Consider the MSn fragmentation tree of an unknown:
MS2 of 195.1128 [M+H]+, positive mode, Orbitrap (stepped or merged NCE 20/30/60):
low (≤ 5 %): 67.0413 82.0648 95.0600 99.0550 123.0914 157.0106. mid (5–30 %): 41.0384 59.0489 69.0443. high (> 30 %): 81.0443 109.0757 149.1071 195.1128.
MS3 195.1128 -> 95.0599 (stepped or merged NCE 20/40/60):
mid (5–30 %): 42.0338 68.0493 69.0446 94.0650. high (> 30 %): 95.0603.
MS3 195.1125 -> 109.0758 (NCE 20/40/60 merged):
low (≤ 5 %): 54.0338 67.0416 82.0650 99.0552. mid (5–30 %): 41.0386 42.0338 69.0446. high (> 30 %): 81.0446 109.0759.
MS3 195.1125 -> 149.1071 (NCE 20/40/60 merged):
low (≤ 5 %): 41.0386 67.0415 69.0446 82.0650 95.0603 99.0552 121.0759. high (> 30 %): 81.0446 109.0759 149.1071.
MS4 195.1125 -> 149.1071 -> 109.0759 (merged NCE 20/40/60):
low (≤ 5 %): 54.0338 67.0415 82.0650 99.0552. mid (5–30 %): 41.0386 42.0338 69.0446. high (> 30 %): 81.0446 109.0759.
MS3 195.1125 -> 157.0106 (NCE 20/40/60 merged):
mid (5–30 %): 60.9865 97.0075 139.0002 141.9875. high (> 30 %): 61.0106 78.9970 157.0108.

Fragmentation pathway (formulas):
C10H15N2O2+ -(C5H8O2)-> C5H7N2+
C10H15N2O2+ -(C4H6O2)-> C6H9N2+
C10H15N2O2+ -(CH2O2)-> C9H13N2+ -(C3H4)-> C6H9N2+
formula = C10H14N2O2
smiles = CC(C)(C(=O)O)n1ccc(C2CC2)n1
